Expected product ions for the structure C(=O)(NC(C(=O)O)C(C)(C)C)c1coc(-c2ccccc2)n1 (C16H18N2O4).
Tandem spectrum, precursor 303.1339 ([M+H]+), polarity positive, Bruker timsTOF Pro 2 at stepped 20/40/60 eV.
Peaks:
Major (> 30 %):
116.0501 [C8H6N+], 172.0401 [C10H6NO2+], 189.0667 [C10H9N2O2+], 257.1292 [C15H17N2O2+]
Moderate (5–30 %):
89.0391, 144.0451 [C9H6NO+], 190.0623
Collision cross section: 171.3
